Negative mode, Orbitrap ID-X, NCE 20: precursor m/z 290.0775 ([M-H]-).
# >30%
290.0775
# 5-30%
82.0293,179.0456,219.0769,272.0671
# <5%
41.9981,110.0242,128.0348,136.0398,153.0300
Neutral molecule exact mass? 291.0855. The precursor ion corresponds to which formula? C13H12N3O5-. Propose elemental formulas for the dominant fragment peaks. 272.0671 C13H10N3O4-, 219.0769 C11H11N2O3-, 179.0456 C8H7N2O3-, 82.0293 C4H4NO-, 41.9981 CNO-. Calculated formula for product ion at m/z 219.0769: C11H11N2O3-. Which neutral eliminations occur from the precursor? H2O (water) to 272.0671. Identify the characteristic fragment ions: 41.9981 = cyanate. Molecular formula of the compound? C13H13N3O5. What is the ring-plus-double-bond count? 9. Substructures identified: amide; imide; nitro; benzene ring. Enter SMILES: Cc1c(C(=O)NC2CCC(=O)NC2=O)cccc1[N+](=O)[O-].
